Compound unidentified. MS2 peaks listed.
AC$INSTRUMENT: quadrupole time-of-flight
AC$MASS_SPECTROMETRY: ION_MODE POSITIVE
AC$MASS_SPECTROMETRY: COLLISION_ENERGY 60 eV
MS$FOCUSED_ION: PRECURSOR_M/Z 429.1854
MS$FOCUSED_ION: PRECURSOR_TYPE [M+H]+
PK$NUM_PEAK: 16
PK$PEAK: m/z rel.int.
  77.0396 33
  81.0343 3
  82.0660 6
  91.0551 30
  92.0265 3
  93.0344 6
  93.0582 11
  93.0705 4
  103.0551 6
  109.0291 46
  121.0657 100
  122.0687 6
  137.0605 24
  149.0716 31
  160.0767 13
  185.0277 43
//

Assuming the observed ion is [M+H]+, M is 429.1854 - 1.0073 = 428.1781 Da.
Mass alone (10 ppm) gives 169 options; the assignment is C23H28N2O4S, error +2.7 ppm, RDBE 11.
Candidate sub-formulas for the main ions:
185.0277 C8H9O3S+, loss of C15H20N2O
160.0767 C10H10NO+, loss of C13H19NO3S
121.0657 C8H9O+, loss of C15H20N2O3S
103.0551 C8H7+, loss of C15H22N2O4S
93.0582 C6H7N+, loss of C17H22NO4S
91.0551 C7H7+, loss of C16H22N2O4S
77.0396 C6H5+, loss of C17H24N2O4S; phenyl
The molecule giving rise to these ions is S(=O)(=O)(c1ccc(OCC)cc1)N1CCC(C(=O)N(CC=C)c2ccccc2)CC1 (C23H28N2O4S).
